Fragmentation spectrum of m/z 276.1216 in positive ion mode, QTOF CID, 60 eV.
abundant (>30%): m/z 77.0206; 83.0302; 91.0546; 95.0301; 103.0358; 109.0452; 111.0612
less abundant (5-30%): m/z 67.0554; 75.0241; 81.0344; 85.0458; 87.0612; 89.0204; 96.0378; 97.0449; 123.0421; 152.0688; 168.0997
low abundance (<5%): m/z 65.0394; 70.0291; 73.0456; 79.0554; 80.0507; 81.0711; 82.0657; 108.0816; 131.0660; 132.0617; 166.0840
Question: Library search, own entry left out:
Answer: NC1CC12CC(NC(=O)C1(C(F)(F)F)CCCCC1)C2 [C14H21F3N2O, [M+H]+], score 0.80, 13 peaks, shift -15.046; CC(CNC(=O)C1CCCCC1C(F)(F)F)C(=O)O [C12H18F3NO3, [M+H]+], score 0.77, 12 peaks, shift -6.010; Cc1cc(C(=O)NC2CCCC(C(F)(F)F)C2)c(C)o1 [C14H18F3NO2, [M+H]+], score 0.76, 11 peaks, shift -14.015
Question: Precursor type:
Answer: [M+H]+
Question: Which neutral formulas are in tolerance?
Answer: C10H17F4NO3 (-0.5 ppm), C10H18ClN5O2 (-2.1 ppm), C13H16F3NO2 (+3.7 ppm), C11H21N3OS2 (+6.2 ppm), C12H18FNO5 (-9.4 ppm); 21 CHNOPSFCl formulas within 10 ppm
Question: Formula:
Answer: C13H16F3NO2
Question: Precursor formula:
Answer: C13H17F3NO2+
Question: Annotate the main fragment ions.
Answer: 123.0421 C5H6F3+, 103.0358 C5H5F2+, 87.0612 C5H8F+, 85.0458 C5H6F+, 77.0206 C3H3F2+
Question: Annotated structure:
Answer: O=C(Cc1ccoc1)N1CCC(CC(F)(F)F)CC1
